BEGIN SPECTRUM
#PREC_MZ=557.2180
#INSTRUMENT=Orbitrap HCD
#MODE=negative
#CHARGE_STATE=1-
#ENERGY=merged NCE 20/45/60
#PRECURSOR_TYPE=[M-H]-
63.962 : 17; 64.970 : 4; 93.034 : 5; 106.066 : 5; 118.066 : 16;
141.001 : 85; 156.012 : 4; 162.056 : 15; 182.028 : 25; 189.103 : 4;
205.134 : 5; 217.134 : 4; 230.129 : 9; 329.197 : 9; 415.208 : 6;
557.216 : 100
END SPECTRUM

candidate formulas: C15H34ClF3N10O7 (0.0 ppm), C26H34N6O6S (-1.4 ppm), C18H33ClF6N8O3 (-2.8 ppm); 258 CHNOPSFCl formulas within 5 ppm
formula: C26H34N6O6S
smiles: NC(N)=NCCCCC(=O)Nc1ccc(CC(NC(=O)C2CCCN2S(=O)(=O)c2ccccc2)C(=O)O)cc1
